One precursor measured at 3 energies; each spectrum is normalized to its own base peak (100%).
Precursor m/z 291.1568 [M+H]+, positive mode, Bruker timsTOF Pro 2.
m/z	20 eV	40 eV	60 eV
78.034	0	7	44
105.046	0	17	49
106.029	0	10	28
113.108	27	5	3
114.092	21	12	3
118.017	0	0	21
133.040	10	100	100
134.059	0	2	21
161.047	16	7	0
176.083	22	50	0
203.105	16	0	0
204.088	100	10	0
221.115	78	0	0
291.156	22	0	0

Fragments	221.115 C9H13N6O+; 204.088 C9H10N5O+; 203.105 C9H11N6+; 161.047 C7H5N4O+; 114.092 C6H12NO+; 113.108 C6H13N2+; 105.046 C6H5N2+; 78.034 C5H4N+
Formula	C13H18N6O2
Smiles	CC(C)C(=O)NCCNC(=O)c1cnc2c(c1)nnn2C
